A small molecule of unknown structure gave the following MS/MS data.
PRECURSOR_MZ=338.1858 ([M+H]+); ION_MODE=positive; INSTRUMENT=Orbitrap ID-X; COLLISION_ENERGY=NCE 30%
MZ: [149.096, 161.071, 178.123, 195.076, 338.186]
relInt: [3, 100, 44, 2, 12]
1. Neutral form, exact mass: 337.1790
2. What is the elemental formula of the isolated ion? C20H24N3O2+
3. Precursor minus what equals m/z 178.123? C9H8N2O
4. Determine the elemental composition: C20H23N3O2
5. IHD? 11
6. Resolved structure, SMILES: COc1ccc2c(c1)CCN(C(=O)Nc1ccc3c(n1)CCC3)CC2
